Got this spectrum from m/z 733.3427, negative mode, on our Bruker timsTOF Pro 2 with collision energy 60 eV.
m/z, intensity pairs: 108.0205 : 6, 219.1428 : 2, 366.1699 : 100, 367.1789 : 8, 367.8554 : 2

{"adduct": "[2M-H]-", "formula": "C18H21N7O2", "fragments": "108.0205 C4H2N3O-", "smiles": "O=C(Nc1cnn(CCN2CCOCC2)c1)c1ccc(-n2cnnc2)cc1"}
